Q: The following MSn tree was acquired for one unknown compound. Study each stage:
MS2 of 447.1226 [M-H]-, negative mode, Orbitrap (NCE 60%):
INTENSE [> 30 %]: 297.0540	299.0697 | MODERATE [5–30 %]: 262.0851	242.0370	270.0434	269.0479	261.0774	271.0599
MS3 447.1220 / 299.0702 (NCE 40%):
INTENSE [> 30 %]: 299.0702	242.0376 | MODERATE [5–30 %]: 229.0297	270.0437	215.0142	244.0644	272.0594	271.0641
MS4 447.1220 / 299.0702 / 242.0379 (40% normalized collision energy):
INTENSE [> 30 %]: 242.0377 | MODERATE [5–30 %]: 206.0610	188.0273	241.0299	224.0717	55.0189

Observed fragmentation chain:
C24H20ClN4O3-, minus C9H8O2 gives C15H12ClN4O-
FORMULA: C24H21ClN4O3
SMILES: c1(CC(=O)N2CCc3c(nc4cc(-c5ccccc5Cl)[nH]n4c3=O)C2)ccccc1OC
